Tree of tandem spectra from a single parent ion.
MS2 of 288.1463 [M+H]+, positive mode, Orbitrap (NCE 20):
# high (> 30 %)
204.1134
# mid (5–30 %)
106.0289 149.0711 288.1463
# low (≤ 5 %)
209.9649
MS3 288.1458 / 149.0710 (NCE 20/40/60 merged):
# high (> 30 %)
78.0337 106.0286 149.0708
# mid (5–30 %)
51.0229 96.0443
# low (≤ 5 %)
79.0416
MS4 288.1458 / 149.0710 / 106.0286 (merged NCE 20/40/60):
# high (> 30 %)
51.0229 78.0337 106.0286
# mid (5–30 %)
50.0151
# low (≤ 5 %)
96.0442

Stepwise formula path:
C14H18N5O2+, minus C6H9N3O gives C8H9N2O+, minus C2H5N gives C6H4NO+
Deduce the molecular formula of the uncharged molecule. C14H17N5O2. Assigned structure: Cc1nc(CN2CCN(C(=O)c3cccnc3)CC2)no1. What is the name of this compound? 1-[(5-methyl-1,2,4-oxadiazol-3-yl)methyl]-4-(pyridine-3-carbonyl)piperazine.
